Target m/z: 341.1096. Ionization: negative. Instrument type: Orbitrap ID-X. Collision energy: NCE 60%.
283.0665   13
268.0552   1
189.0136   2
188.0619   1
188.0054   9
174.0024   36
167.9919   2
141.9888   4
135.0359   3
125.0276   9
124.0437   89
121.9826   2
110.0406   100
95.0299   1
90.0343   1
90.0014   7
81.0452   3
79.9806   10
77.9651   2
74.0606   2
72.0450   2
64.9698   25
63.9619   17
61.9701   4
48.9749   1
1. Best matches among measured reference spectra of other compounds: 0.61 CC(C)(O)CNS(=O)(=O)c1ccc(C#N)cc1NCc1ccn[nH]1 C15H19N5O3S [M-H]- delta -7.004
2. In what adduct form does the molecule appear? [M-H]-
3. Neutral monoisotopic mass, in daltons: 342.1162
4. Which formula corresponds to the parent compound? C14H19FN4O3S
5. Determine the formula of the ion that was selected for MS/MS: C14H18FN4O3S-
6. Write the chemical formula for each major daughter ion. 124.0437 C3H10NO2S-; 110.0406 C6H5FN-; 79.9806 H2NO2S-; 64.9698 HO2S-; 63.9619 O2S-
7. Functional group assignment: alcohol; aniline nitrogen; sulfonamide; benzene ring; pyrazole; aryl fluoride
8. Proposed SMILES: n1(C)ccc(CNc2ccc(F)cc2S(=O)(=O)NC(C)CO)n1
